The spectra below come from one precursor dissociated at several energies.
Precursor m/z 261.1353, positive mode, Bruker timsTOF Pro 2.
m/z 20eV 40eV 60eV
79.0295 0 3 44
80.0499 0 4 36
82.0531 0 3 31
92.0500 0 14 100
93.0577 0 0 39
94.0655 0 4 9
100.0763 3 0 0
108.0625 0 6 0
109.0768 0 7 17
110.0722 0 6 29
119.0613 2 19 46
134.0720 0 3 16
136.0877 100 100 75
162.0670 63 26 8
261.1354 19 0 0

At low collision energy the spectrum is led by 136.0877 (C7H10N3+); at high energy, 92.0500 (C6H6N+) takes over.
How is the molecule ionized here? [M+H]+
What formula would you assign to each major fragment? 162.0670 C8H8N3O+, 136.0877 C7H10N3+, 134.0720 C7H8N3+, 119.0613 C7H7N2+, 109.0768 C6H9N2+, 93.0577 C6H7N+, 92.0500 C6H6N+, 82.0531 C4H6N2+
Give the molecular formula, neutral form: C13H16N4O2
Record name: 1-(6-cyclopropylpyridazin-3-yl)-3-(1-hydroxypent-4-yn-2-yl)urea
In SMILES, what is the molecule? C#CCC(CO)NC(=O)Nc1ccc(C2CC2)nn1
